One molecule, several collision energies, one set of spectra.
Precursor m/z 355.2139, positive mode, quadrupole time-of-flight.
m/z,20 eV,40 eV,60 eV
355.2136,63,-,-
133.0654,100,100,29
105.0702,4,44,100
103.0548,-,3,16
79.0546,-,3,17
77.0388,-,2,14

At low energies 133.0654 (C9H9O+) dominates the spectrum; 105.0702 (C8H9+) does so at high energies.
{"adduct": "[M+H]+", "fragments": "133.0654 C9H9O+, 105.0702 C8H9+, 103.0548 C8H7+, 79.0546 C6H7+, 77.0388 C6H5+", "formula": "C20H26N4O2", "smiles": "C1CC1C1CN(C(=O)c2c(C)cccc2C)CC1c1nc(COC)n[nH]1"}
